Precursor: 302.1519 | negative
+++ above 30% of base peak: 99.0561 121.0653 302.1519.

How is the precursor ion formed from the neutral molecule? [M-H]-
Which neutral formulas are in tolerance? C8H23ClFN7O2 (+2.0 ppm), C14H26NO4P (-2.5 ppm), C16H21N3O3 (+2.9 ppm), C15H26ClNO3 (-3.1 ppm), C14H23F2N3S (+3.6 ppm); 10 CHNOPSFCl formulas within 5 ppm
Determine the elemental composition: C16H21N3O3
Which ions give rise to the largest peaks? 121.0653 C8H9O-, 99.0561 C4H7N2O-
Propose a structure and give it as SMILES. CCc1cccc2c1OCCC2NC(=O)N1CCNC(=O)C1
Which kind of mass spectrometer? Orbitrap ID-X
Which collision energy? merged NCE 20/30/60
